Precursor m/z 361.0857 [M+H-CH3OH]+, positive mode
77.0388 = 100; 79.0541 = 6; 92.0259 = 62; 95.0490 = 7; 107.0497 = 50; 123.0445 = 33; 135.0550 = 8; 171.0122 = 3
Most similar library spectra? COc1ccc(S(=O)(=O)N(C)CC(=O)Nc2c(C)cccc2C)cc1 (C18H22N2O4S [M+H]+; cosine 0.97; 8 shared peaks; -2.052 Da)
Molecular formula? C18H20N2O6S
Key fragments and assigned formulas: 107.0497 C7H7O+; 92.0259 C6H4O+; 77.0388 C6H5+
List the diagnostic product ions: 77.0388 = phenyl
Q: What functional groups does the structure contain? ester, amide, methoxy, sulfonamide, benzene ring
What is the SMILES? c1(C(=O)OC)ccccc1NC(=O)CN(C)S(=O)(=O)c1ccc(OC)cc1
Assigned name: methyl 2-[2-(N-methyl-4-methoxybenzenesulfonamido)acetamido]benzoate
Which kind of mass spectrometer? Bruker timsTOF Pro 2
Which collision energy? 60 eV
Collision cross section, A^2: 179.7
